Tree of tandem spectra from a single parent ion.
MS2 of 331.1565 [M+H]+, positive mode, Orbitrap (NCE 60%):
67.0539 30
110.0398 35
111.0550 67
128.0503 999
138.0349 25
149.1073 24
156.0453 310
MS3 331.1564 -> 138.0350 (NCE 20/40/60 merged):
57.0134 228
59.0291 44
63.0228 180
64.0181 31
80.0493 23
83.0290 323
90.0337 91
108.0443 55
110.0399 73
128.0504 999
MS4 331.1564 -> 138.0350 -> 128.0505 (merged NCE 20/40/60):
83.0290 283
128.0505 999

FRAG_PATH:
C17H20FN4O2+ -(C10H15N3O)-> C7H5FNO+
FORMULA	C17H19FN4O2
SMILES	Cc1ccc(OCC2CCN(C(=O)c3cc(C)c(F)cn3)C2)nn1
